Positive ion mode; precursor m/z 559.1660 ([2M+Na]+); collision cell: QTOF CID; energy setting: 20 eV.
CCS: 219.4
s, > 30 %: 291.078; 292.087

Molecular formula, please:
C12H16N2O3S
